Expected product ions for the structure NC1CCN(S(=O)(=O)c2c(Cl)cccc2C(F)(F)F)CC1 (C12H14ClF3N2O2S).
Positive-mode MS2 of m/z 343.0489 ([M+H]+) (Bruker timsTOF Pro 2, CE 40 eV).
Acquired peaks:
83.074 (7)
151.990 (8)
169.010 (31)
175.984 (54)
178.988 (100)
199.958 (20)
242.950 (86)
251.970 (97)
